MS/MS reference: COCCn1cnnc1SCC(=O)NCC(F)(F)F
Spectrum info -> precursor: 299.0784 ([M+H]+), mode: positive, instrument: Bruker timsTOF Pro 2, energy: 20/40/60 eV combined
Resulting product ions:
86.006; 4 | 114.013; 4 | 118.032; 6 | 142.007; 3 | 172.055; 9 | 200.049; 100 | 202.046; 5 | 299.079; 69
